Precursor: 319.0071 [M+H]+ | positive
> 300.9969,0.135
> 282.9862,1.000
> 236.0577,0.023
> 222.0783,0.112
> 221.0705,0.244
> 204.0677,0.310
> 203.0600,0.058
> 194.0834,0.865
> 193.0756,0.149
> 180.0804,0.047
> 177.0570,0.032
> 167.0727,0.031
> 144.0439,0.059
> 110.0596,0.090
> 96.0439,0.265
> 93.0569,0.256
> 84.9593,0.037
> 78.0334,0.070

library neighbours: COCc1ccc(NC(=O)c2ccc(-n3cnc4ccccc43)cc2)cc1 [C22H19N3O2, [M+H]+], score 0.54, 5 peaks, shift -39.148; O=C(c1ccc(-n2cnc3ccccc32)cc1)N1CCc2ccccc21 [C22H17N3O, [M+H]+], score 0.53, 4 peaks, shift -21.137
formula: C14H11BrN2O2
fragments: 282.9862 C14H8BrN2+, 204.0677 C14H8N2+, 194.0834 C13H10N2+
smiles: Brc1ccc2c(c1)C(O)(Cc1ccccn1)C(=O)N2
instrument: Orbitrap ID-X
collision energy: 60% (normalized)
